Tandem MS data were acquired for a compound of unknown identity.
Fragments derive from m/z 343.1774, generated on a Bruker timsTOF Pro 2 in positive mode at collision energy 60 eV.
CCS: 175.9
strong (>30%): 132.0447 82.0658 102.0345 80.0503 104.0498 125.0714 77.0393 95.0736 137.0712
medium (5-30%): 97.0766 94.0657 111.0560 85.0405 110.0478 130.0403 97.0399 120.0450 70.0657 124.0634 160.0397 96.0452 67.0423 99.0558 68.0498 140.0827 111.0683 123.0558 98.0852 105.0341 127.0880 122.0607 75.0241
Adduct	[M+H]+
Neutral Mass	342.1692
Precursor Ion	C18H23N4O3+
Formula	C18H22N4O3
Smiles	CC(C)N1C(=O)NC2CN(C(=O)COc3ccccc3C#N)CCC21
